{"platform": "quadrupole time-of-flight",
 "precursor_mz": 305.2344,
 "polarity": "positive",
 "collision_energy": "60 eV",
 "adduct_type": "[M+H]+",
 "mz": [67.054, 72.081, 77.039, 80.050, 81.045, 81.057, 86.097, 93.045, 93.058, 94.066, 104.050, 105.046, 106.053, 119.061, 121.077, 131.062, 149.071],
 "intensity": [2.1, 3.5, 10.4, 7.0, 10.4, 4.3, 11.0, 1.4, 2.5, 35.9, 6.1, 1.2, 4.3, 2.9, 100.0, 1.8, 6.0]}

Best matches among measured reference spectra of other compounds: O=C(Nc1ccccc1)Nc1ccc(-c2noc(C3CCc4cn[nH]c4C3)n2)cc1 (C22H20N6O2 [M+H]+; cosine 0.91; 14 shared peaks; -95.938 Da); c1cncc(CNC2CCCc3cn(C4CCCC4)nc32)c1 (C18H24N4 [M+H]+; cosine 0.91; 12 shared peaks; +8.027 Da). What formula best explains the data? C17H28N4O. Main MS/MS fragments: 121.077 C7H9N2+, 94.066 C6H8N+, 86.097 C5H12N+, 81.045 C4H5N2+, 80.050 C5H6N+. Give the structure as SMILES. CC(C)(CNC(=O)C1CCc2cn[nH]c2C1)N1CCCCC1.
